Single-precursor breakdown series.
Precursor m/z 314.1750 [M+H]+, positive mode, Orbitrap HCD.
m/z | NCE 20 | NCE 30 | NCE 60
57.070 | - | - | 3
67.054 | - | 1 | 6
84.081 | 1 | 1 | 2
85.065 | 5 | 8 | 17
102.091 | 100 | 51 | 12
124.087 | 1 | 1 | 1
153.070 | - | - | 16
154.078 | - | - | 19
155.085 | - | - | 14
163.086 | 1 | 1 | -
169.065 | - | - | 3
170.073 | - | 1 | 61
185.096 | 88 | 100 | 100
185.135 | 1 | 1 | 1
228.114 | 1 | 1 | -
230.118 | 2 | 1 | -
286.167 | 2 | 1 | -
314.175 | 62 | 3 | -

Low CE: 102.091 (C5H12NO+) most intense. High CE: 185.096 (C13H13O+) most intense.
{"fragments": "185.096 C13H13O+; 170.073 C12H10O+; 155.085 C12H11+; 154.078 C12H10+; 153.070 C12H9+; 102.091 C5H12NO+; 85.065 C5H9O+", "formula": "C19H23NO3", "smiles": "COc1ccc2cc(C(C)C(=O)NCC3CCCO3)ccc2c1"}
